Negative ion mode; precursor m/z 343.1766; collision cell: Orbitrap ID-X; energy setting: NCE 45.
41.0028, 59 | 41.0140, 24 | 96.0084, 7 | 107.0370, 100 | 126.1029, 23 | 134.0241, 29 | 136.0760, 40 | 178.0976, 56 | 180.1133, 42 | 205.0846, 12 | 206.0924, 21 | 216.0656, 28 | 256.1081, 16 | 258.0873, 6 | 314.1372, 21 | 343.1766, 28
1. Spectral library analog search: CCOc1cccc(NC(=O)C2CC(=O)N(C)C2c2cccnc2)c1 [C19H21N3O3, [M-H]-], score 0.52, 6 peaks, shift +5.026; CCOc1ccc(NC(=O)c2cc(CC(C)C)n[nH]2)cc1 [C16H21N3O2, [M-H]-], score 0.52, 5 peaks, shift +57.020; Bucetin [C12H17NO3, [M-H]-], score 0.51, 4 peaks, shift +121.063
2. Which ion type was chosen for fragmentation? [M-H]-
3. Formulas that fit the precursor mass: C14H28F3N2O2P (-0.5 ppm), C18H24N4O3 (-2.8 ppm), C11H29FN6OS2 (+3.0 ppm), C9H26FN8O3P (-3.1 ppm); 22 CHNOPSFCl formulas within 5 ppm
4. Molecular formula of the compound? C18H24N4O3
5. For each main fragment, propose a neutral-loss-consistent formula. 216.0656 C12H10NO3-; 180.1133 C9H14N3O-; 178.0976 C9H12N3O-; 136.0760 C8H10NO-; 134.0241 C7H4NO2-; 126.1029 C6H12N3-; 41.0140 CHN2-; 41.0028 C2HO-
6. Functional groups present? amide, lactam, guanidine, benzene ring, piperidine
7. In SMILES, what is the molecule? c1(OCC)ccc(NC(=O)C2CC(=O)NC(N3CCCCC3)=N2)cc1
